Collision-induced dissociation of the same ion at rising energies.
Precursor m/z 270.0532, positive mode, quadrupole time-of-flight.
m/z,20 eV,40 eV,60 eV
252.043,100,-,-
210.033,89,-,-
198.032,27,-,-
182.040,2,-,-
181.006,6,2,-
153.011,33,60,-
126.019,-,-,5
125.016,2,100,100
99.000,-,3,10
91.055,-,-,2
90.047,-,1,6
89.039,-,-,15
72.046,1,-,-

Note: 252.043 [C12H11ClNO3+] is the top peak at low CE, replaced by 125.016 [C7H6Cl+] once the energy is high.
Question: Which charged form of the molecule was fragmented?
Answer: [M+H]+
Question: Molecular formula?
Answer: C12H12ClNO4
Question: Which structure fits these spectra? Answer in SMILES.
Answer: c12ccc(Cl)cc1CC(C(=O)NCCC(=O)O)O2
